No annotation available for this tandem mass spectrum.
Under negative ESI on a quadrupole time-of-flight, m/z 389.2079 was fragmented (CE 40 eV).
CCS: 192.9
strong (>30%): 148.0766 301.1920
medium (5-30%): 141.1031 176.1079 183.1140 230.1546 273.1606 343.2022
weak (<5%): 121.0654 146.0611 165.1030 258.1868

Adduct [M+HCOO]- -> M = 389.2079 - 44.9982 = 344.2097 Da
26 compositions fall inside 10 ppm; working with C20H28N2O3 (-0.9 ppm; RDBE 8).
How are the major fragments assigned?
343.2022 C20H27N2O3-, loss of formic acid from the adduct (CH2O2)
301.1920 C18H25N2O2-, loss of C3H4O3
273.1606 C16H21N2O2-, loss of C5H8O3
230.1546 C15H20NO-, loss of C6H9NO4
183.1140 C9H15N2O2-, loss of C12H14O3
148.0766 C9H10NO-, loss of C12H19NO4
141.1031 C7H13N2O-, loss of C14H16O4
So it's CCc1cccc2c1OCCC2NC(=O)C1(NC(C)=O)CCCCC1, which fits C20H28N2O3.
